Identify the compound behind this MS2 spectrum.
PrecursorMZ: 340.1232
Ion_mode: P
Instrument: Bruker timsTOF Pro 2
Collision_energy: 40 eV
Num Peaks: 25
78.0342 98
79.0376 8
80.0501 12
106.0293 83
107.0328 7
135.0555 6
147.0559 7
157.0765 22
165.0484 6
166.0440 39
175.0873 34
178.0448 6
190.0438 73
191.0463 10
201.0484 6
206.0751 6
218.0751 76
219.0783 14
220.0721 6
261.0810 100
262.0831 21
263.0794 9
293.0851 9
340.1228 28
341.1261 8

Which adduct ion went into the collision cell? [M+H]+. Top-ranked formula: C17H17N5OS. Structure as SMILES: Cc1csc2ncnc(NC3CCN(C(=O)c4ccccn4)C3)c12.
